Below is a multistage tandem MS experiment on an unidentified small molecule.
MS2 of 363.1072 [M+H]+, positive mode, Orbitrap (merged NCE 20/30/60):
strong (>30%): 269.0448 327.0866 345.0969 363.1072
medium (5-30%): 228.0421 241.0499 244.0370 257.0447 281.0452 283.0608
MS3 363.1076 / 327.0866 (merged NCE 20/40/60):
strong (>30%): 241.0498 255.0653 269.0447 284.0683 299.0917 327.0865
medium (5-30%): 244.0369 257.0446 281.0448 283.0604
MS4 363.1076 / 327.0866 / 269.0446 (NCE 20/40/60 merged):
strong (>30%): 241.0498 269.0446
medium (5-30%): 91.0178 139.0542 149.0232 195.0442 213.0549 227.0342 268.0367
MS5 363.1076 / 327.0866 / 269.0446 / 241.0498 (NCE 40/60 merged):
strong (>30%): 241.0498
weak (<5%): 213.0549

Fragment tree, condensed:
C18H19O8+, minus H4O2 gives C18H15O6+, minus C3H6O gives C15H9O5+, minus CO gives C14H9O4+
Q: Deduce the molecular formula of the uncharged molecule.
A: C18H18O8
Q: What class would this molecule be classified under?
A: Benzopyrans / 1-benzopyrans
Q: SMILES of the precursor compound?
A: COc1cc(O)c(C(CO)C(O)CO)c2oc3cccc(O)c3c(=O)c12
Q: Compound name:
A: Secosterigmatocystin
